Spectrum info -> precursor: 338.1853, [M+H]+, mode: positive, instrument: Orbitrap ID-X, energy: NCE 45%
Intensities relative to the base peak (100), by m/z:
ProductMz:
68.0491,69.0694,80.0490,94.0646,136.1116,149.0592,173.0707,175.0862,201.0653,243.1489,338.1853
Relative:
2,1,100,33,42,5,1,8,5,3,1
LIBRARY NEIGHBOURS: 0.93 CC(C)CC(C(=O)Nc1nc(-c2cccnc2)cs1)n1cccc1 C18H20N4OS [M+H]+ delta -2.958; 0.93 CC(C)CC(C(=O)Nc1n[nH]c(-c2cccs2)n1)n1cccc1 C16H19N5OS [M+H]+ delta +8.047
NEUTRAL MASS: 337.1790
FORMULA: C20H23N3O2
PRECURSOR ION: C20H24N3O2+
FRAGMENTS: 136.1116 C9H14N+; 94.0646 C6H8N+; 80.0490 C5H6N+
SMILES: Cc1cc(=O)[nH]c2cc(NC(=O)C(CC(C)C)n3cccc3)ccc12
